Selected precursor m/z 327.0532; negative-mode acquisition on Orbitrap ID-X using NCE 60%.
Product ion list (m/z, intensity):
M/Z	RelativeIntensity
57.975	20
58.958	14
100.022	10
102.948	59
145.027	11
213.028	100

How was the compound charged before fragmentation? [M-H]-. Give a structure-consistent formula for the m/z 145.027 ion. C7H4F3-. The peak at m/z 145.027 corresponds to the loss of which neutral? C6H6N4OS. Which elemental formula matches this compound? C13H11F3N4OS. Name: N-{5H,6H,7H-[1,2,4]triazolo[3,4-b][1,3]thiazin-3-yl}-3-(trifluoromethyl)benzamide. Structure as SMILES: O=C(Nc1nnc2n1CCCS2)c1cccc(C(F)(F)F)c1.
